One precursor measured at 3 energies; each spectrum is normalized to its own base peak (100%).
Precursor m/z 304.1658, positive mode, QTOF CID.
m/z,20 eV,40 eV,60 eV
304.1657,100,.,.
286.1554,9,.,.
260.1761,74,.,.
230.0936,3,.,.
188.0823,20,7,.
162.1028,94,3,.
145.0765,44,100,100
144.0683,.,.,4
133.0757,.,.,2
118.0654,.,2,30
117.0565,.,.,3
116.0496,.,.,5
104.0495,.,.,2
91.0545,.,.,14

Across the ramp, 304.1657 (C16H22N3O3+) is the base peak at the low end and 145.0765 (C9H9N2+) at the high end.
1. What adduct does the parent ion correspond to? [M+H]+
2. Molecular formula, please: C16H21N3O3
3. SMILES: Cc1ccc2[nH]c(CNC(=O)C(C(=O)O)C(C)(C)C)nc2c1
